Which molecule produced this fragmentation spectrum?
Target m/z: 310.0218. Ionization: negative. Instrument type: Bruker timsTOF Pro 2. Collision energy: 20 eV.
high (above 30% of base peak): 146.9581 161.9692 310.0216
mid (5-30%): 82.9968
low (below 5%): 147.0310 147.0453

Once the [M-H]- adduct is accounted for, M = 310.0218 + 1.0073 = 311.0291 Da.
Elemental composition C13H13NO4S2 (+1.5 ppm, RDBE 8), picked from 67 formulas within 10 ppm.
With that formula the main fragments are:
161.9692 C4H4NO2S2-, loss of C9H8O2
146.9581 C4H3O2S2-, loss of C9H9NO2
82.9968 C4H3S-, loss of C9H9NO4S
Assigned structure O=C(O)C(Cc1ccccc1)NS(=O)(=O)c1cccs1; molecular formula C13H13NO4S2.
